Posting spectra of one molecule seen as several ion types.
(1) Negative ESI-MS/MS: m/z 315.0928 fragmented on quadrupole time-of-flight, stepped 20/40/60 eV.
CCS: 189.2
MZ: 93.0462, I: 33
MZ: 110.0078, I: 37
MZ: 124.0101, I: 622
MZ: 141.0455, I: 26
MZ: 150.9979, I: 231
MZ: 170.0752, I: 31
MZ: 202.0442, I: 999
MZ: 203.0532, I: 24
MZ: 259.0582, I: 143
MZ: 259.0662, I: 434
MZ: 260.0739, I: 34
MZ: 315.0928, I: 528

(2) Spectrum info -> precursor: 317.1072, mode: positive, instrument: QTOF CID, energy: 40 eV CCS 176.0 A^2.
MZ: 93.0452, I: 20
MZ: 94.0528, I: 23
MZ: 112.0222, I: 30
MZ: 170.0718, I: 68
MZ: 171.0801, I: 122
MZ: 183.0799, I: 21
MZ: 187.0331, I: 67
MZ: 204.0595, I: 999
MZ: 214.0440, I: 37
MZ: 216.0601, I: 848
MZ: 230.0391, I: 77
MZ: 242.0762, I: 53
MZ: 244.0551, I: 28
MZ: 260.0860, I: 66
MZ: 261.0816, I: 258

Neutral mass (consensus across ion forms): 316.1001 from 315.0928 as [M-H]-, 316.0999 from 317.1072 as [M+H]+
Question: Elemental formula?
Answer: C15H16N4O2S
Question: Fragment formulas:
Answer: from the [M+H]+ precursor, 261.0816 C12H13N4OS+; 230.0391 C11H8N3OS+; 216.0601 C11H10N3S+; 204.0595 C10H10N3S+; 170.0718 C10H8N3+
Question: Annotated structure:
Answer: CCC(=O)NCC(=O)Nc1ccnc(Sc2ccccn2)c1
